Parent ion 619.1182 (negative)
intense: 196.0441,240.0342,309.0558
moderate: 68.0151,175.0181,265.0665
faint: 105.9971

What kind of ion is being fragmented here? [2M-H]-. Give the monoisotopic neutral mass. 310.0623. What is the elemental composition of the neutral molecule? C13H14N2O5S. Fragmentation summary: 240.0342 C10H10NO4S-, 196.0441 C9H10NO2S-, 175.0181 C5H7N2O3S-, 105.9971 C2H4NO2S-, 68.0151 C3H2NO-. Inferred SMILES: Cc1ccc(S(=O)(=O)NC(C)c2ccon2)cc1C(=O)O. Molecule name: 2-methyl-5-{[1-(1,2-oxazol-3-yl)ethyl]sulfamoyl}benzoic acid. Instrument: Bruker timsTOF Pro 2. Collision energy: 40 eV. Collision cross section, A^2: 223.9.
